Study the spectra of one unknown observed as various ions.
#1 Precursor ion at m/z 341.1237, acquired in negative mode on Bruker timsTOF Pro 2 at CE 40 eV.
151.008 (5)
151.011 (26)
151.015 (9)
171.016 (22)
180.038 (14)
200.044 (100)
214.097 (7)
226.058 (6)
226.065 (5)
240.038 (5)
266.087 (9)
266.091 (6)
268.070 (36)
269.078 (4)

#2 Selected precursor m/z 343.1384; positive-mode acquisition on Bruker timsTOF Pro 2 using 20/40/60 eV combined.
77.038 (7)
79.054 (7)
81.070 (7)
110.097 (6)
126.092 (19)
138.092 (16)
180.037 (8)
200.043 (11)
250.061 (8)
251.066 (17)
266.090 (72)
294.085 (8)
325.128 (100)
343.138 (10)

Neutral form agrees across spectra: 342.1310 from 341.1237 as [M-H]-; 342.1311 from 343.1384 as [M+H]+.
{"formula": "C15H17F3N4O2", "fragments": "from the [M+H]+ precursor, 325.128 C15H16F3N4O+; 266.090 C13H11F3N3+; 200.043 C8H5F3N3+; 138.092 C8H12NO+; 126.092 C7H12NO+", "smiles": "CNC(=O)CC1(O)CCCN(c2nc(C(F)(F)F)ccc2C#N)C1", "name": "2-{1-[3-cyano-6-(trifluoromethyl)pyridin-2-yl]-3-hydroxypiperidin-3-yl}-N-methylacetamide"}
